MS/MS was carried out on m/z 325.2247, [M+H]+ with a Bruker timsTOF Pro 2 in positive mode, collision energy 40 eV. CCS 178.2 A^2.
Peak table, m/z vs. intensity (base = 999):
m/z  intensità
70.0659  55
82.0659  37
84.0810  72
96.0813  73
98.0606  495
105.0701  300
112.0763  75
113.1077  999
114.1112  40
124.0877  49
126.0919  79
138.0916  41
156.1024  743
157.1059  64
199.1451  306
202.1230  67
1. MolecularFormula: C16H28N4O3
2. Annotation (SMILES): n1c(CN2CCCN(C(=O)C(C)(C)O)CC2)noc1C(C)(C)C
